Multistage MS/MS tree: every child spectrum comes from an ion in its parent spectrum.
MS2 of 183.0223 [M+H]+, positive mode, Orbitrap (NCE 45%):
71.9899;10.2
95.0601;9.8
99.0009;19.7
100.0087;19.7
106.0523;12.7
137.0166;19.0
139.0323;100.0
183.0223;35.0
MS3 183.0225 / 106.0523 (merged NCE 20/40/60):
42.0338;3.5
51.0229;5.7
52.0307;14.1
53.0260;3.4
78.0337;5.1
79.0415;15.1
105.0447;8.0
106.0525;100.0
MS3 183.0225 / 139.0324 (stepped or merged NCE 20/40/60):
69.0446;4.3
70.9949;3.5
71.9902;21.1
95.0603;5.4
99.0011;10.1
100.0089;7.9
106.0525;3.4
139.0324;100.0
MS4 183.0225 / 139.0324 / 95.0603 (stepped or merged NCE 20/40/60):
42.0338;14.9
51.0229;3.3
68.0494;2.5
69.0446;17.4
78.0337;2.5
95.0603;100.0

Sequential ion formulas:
C7H7N2O2S+, minus CO2 gives C6H7N2S+, minus CS gives C5H7N2+
FORMULA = C7H6N2O2S
SMILES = Cc1c(C(=O)O)sc2nccn12
